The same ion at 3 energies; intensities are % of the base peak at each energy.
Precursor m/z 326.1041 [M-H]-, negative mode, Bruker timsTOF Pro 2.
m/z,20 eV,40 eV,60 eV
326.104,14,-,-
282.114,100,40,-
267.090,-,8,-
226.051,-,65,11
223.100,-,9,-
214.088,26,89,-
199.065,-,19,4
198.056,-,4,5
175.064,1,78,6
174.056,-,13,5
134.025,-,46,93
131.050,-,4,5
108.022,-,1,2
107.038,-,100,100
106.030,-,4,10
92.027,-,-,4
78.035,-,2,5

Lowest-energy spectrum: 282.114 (C17H16NO3-) on top. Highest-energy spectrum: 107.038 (C6H5NO-) on top.
{"formula": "C18H17NO5", "smiles": "COc1cccc(Oc2ccc(NC(=O)C3(C(=O)O)CC3)cc2)c1"}
